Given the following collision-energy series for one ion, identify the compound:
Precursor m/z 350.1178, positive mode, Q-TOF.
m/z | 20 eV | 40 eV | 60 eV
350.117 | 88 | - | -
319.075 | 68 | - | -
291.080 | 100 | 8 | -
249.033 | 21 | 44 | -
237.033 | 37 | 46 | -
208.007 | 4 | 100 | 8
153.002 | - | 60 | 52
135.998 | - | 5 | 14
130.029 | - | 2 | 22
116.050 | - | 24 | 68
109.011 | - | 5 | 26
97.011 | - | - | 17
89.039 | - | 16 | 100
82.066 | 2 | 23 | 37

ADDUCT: [M+H]+
FORMULA: C16H19N3O4S
SMILES: C1CN(S(=O)(=O)c2ccccc2-c2ccno2)CCC1C(=O)NC
